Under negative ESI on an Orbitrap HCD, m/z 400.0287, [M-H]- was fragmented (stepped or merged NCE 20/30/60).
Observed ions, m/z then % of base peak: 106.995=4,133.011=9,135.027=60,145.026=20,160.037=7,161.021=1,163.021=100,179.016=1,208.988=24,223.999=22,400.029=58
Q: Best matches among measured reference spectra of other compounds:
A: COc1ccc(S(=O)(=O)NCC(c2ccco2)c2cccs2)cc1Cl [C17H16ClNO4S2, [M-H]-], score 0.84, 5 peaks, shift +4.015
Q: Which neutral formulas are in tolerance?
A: C17H14F3NO3S2 (-1.9 ppm), C12H12N5O9P (-3.2 ppm), C12H13Cl2N9OS (+4.7 ppm), C13H18Cl2FN3O4S (-4.8 ppm); 109 CHNOPSFCl formulas within 5 ppm
Q: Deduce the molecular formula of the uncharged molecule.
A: C17H14F3NO3S2
Q: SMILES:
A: O=S(=O)(NCC(c1ccsc1)c1ccco1)c1cccc(C(F)(F)F)c1
